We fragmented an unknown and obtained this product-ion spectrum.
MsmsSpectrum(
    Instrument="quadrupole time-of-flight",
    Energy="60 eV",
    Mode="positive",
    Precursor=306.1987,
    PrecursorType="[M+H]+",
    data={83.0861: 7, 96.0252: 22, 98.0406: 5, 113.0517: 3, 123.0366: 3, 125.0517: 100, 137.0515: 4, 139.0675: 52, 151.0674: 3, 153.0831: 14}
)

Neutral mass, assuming [M+H]+: 306.1987 - 1.0073 = 305.1914 Da.
14 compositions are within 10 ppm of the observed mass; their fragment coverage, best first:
C17H24FN3O +3.5 ppm, 99%
C10H21F2N9 +8.6 ppm, 95%
C12H27N5O2S +9.4 ppm, 38%
C14H25F2N3O2 -0.2 ppm, 7%
Top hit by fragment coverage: C17H24FN3O [+3.5 ppm, RDBE 7]
Key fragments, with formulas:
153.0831 C8H10FN2+, loss of C9H15NO
139.0675 C7H8FN2+, loss of C10H17NO
125.0517 C6H6FN2+, loss of C11H19NO
96.0252 C5H3FN+, loss of C12H22N2O
83.0861 C6H11+, loss of C11H14FN3O
Parts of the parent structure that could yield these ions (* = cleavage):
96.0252 *c1cccc(F)n1
83.0861 *CC1CCCC1
Identified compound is 2-cyclopentyl-1-[4-(6-fluoropyridin-2-yl)-1,4-diazepan-1-yl]ethan-1-one; C17H24FN3O; O=C(CC1CCCC1)N1CCCN(c2cccc(F)n2)CC1
